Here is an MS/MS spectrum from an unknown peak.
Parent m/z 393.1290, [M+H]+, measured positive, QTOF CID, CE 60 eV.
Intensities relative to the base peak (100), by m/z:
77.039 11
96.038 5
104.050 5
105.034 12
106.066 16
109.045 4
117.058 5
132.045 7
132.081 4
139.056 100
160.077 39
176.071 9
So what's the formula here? C19H21FN2O4S. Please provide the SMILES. c1c(CN(C)S(=O)(=O)c2ccc(N3CCCC3=O)cc2)ccc(OC)c1F.
